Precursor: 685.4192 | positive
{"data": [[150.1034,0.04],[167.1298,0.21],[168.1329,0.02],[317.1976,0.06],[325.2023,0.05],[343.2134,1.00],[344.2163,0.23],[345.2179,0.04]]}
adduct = [2M+H]+
neutral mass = 342.2056
formula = C19H26N4O2
precursor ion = C38H53N8O4+
fragments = 343.2134 C19H27N4O2+; 325.2023 C19H25N4O+; 317.1976 C17H25N4O2+; 167.1298 C8H15N4+; 150.1034 C8H12N3+
smiles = Cn1c(CNC(=O)C(C)(O)CCc2ccccc2)nnc1C1CCC1
instrument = Bruker timsTOF Pro 2
collision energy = 20/40/60 eV combined
ccs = 256.4
